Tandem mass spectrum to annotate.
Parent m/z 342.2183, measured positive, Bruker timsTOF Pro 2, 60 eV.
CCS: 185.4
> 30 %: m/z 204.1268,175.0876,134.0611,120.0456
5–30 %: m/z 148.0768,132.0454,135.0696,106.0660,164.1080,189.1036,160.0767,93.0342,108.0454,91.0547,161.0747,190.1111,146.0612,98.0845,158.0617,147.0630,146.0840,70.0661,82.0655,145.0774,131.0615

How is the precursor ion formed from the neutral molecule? [M+H]+
Give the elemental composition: C20H27N3O2
Annotated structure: CCOc1ccccc1N1CCN(Cc2noc3c2CCCC3)CC1
